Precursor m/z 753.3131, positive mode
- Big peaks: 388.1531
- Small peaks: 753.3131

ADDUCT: [2M+Na]+
FORMULA: C22H23NO4
FRAGMENTS: 388.1531 C22H23NNaO4+
INSTRUMENT: Bruker timsTOF Pro 2
COLLISION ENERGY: 20 eV
CCS: 270.8
